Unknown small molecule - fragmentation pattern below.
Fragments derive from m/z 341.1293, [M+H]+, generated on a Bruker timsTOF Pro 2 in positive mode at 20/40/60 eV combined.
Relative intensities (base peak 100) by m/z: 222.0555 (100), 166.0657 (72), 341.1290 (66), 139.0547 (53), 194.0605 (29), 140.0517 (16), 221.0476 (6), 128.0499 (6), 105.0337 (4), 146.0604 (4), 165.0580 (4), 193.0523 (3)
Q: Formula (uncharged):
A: C22H16N2O2
Q: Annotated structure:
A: O=C(c1ccc2noc(-c3ccccc3)c2c1)N1CCc2ccccc21
